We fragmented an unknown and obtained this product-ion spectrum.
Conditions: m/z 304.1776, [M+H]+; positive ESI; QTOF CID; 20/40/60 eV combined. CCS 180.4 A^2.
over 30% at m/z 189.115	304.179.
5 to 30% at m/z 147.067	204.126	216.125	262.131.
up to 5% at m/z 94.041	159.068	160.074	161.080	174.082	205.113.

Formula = C15H21N5O2
Smiles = c1(COC(C)C)nc(-c2cnc(C3CCCC3)nc2N)no1
